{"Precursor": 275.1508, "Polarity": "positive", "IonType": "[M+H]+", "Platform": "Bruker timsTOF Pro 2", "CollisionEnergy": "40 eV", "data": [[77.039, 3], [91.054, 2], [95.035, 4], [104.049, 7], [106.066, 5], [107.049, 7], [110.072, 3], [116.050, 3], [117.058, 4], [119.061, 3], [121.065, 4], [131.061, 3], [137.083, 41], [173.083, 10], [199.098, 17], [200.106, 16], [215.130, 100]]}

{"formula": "C14H18N4O2", "smiles": "COC(C(=O)Nc1nnc(C(C)C)[nH]1)c1ccccc1"}
